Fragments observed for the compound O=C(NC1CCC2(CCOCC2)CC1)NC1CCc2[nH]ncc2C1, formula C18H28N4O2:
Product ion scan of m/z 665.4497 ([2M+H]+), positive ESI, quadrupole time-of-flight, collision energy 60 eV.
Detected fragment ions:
m/z: 333.2299,181.1104,170.1549,164.0824,153.1282,138.1028,135.1179,121.0767
INTENSITY: 100,2,12,7,5,64,2,85
ann: C18H29N4O2+,-,C10H20NO+,C8H10N3O+,C10H17O+,C7H12N3+,C10H15+,C7H9N2+
CCS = 276.8
